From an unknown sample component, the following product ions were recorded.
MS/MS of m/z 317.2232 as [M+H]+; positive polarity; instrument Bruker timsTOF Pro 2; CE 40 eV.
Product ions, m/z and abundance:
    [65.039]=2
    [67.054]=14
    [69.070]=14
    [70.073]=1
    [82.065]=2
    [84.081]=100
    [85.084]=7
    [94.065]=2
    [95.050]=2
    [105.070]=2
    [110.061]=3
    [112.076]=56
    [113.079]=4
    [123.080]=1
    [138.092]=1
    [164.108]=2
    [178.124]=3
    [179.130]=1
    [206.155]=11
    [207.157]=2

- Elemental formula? C19H28N2O2
- What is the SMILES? Cc1cccc(C)c1OC1CCN(C(=O)C2CCC(N)C2)CC1
- Name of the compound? 3-[4-(2,6-dimethylphenoxy)piperidine-1-carbonyl]cyclopentan-1-amine
